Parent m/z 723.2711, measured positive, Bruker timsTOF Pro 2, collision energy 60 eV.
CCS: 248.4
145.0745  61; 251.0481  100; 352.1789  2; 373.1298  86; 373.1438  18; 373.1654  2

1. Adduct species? [2M+Na]+
2. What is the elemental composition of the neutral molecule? C16H22N4O3S
3. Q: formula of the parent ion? C32H44N8NaO6S2+
4. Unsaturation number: 8
5. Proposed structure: Cc1[nH]nc(C)c1CCOC(=O)CCc1c(C)nc(SC)[nH]c1=O
